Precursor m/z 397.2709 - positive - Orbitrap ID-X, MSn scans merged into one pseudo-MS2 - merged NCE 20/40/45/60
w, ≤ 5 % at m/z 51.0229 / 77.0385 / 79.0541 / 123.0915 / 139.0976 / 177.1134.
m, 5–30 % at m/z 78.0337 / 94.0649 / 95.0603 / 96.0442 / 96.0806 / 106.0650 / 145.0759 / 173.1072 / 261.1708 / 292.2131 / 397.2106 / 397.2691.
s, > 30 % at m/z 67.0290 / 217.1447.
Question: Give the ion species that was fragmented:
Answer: [M+H]+
Question: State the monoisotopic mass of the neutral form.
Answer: 396.2638
Question: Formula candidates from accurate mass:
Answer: C22H32N6O (-0.3 ppm), C21H42ClFOS (+1.8 ppm), C21H36N2O5 (+3.0 ppm), C24H41ClS (+4.7 ppm); 20 CHNOPSFCl formulas within 5 ppm
Question: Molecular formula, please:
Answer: C22H32N6O
Question: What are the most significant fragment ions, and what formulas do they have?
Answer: 261.1708 C14H21N4O+, 217.1447 C12H17N4+, 106.0650 C7H8N+
Question: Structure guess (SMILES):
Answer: n1cnc(NCC)cc1N1CCCC(CCC(=O)N(C)CCc2ccccn2)C1
Question: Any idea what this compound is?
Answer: 3-{1-[6-(ETHYLAMINO)PYRIMIDIN-4-YL]PIPERIDIN-3-YL}-N-METHYL-N-[2-(PYRIDIN-2-YL)ETHYL]PROPANAMIDE
